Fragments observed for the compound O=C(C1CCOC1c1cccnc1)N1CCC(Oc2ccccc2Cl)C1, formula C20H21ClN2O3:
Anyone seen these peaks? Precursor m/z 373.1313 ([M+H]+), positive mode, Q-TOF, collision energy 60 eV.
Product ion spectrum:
80.0505 11 C5H6N+
92.0502 8 C6H6N+
93.0577 15 C6H7N+
108.0451 18 C6H6NO+
118.0659 10 C8H8N+
120.0451 21 C7H6NO+
120.0813 11 C8H10N+
121.0526 16
125.0158 17 C7H6Cl+
130.0658 16 C9H8N+
131.0499 11 C9H7O+
148.0765 100 C9H10NO+
153.0112 11 C8H6ClO+
176.0712 17 C10H10NO2+
205.0980 58 C11H13N2O2+
245.1289 13 C14H17N2O2+
Ion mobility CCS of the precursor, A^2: 181.3
